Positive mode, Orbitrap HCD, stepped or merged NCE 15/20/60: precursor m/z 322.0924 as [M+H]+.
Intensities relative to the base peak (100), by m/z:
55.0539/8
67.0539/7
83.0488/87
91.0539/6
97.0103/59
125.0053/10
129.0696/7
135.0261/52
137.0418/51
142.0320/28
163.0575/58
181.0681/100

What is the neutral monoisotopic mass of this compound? 321.0857. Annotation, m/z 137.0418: C8H9S+. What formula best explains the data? C16H19NO2S2. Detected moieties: amide; thiophene. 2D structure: Cc1csc(C(=O)NC(c2cccs2)C2CCOCC2)c1. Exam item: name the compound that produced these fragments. 4-methyl-N-[(oxan-4-yl)(thiophen-2-yl)methyl]thiophene-2-carboxamide.
